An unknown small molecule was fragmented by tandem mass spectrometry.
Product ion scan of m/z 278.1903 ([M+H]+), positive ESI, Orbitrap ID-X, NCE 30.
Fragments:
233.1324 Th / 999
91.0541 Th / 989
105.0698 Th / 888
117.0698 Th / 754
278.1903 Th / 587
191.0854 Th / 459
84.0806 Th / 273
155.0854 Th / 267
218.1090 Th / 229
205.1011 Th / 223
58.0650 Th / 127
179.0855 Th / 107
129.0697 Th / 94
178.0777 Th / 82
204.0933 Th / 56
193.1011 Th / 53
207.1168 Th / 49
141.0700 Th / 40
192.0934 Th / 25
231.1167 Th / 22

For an [M+H]+ ion, the uncharged species has mass 278.1903 - 1.0073 = 277.1830 Da.
Tolerance 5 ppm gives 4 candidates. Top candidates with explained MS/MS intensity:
C20H23N -0.1 ppm, 100%
C10H21F2N7 +1.3 ppm, 50%
C12H27N3O2S +2.3 ppm, 7%
C17H24FNO -4.2 ppm, 55%
Formula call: C20H23N | -0.1 ppm | RDBE 10
Observed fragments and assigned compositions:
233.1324 C18H17+, loss of dimethylamine or ethylamine (C2H7N)
191.0854 C15H11+, loss of C5H13N
155.0854 C12H11+, loss of C8H13N
117.0698 C9H9+, loss of C11H15N
105.0698 C8H9+, loss of C12H15N
91.0541 C7H7+, loss of C13H17N; benzyl/tropylium
84.0806 C5H10N+, loss of C15H14
Parts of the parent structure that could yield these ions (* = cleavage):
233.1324 *CCC=C1c2ccccc2CCc2ccccc21
The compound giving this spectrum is amitriptyline, C20H23N, SMILES c1cccc2c1CCc1ccccc1C2=CCCN(C)C.
Likely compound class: Benzenoids > Dibenzocycloheptenes
